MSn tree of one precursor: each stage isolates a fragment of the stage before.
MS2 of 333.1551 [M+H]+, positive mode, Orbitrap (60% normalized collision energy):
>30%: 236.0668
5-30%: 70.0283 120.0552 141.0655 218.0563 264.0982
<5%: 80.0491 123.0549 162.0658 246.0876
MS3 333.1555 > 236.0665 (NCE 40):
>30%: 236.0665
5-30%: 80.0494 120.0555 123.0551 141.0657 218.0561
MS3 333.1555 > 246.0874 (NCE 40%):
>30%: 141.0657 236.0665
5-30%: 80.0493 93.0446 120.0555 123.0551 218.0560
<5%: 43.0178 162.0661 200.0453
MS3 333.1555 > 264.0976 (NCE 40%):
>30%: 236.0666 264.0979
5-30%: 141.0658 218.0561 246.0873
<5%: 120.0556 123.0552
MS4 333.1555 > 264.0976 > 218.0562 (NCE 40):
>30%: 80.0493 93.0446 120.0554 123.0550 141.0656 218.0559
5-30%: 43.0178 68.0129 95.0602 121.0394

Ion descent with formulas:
C16H21N4O4+ -(C4H9NO)-> C12H12N3O3+
Formula	C16H20N4O4
Smiles	c12cc(C(=O)N3CCOCC3)nn1c(C)c(C(=O)OCC)c(C)n2
